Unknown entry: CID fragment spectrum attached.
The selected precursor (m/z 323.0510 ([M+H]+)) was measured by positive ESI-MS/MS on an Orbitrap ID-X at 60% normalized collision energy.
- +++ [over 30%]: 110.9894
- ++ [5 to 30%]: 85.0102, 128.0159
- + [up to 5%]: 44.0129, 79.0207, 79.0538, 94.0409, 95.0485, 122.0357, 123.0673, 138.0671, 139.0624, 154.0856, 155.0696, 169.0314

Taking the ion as [M+H]+, the neutral mass is 323.0510 - 1.0073 = 322.0437 Da.
Even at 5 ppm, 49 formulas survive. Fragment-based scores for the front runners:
C9H15ClN6OS2 0.0 ppm, 97%
C8H15N6O2PS2 +0.5 ppm, 99%
C11H12F2N2O5S +0.7 ppm, 100%
C14H14N2O3S2 -2.7 ppm, 100%
Coverage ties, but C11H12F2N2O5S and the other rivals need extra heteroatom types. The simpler C14H14N2O3S2 is right (-2.7 ppm; RDBE 9).
Sub-formulas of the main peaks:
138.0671 C8H10O2+, loss of C6H5N2OS2
128.0159 C5H6NOS+, loss of C9H9NO2S
110.9894 C5H3OS+, loss of C9H12N2O2S
85.0102 C4H5S+, loss of C10H10N2O3S
44.0129 CH2NO+, loss of C13H13NO2S2
Substructure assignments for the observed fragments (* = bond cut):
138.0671 *c1ccc(OC)c(OC)c1
128.0159 *NC(=O)c1cccs1
110.9894 *C(=O)c1cccs1
85.0102 *c1cccs1
Result: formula C14H14N2O3S2, SMILES COc1ccc(NC(=S)NC(=O)c2cccs2)cc1OC
